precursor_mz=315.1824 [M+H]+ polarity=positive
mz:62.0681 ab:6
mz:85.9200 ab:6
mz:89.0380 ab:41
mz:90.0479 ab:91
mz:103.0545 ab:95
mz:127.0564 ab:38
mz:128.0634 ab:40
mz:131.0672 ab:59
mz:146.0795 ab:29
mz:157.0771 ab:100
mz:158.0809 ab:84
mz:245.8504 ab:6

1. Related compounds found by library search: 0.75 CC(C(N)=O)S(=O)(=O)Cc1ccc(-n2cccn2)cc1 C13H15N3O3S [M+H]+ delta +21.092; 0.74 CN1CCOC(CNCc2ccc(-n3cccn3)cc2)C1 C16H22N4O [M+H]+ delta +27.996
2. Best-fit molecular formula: C17H22N4O2
3. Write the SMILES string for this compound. O=C(NCc1ccc(-n2cccn2)cc1)N1CCCC(CO)C1
4. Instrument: Bruker timsTOF Pro 2
5. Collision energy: 60 eV
6. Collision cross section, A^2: 166.9
